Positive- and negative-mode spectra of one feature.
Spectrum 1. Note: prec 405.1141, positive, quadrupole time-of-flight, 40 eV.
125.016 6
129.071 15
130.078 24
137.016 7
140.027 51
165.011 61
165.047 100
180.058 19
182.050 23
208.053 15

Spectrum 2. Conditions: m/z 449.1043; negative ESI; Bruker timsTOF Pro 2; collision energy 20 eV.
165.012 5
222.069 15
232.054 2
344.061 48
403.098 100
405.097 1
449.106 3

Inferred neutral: 404.1068 from 405.1141 as [M+H]+; 404.1061 from 449.1043 as [M+HCOO]-
What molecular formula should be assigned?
C21H22Cl2N2O2
What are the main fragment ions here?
from the [M+H]+ precursor, 180.058 C10H11ClN+; 165.047 C10H10Cl+; 165.011 C9H6ClO+; 140.027 C7H7ClN+; 130.078 C10H10+
Canonical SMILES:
C(CC(=O)N1CCCC1c1ccc(Cl)cc1)(NC(C)=O)c1ccc(Cl)cc1
Compound:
N-[1-(4-chlorophenyl)-3-[2-(4-chlorophenyl)pyrrolidin-1-yl]-3-oxopropyl]acetamide
